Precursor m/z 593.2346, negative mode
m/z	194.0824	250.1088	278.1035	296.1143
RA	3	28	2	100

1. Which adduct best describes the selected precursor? [2M-H]-
2. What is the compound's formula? C14H19NO6
3. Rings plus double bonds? 6
4. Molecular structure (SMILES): COc1cc(C(=O)NCC(C)(O)C(=O)O)cc(OC)c1C
5. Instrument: Bruker timsTOF Pro 2
6. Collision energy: stepped 20/40/60 eV
7. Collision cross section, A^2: 235.8
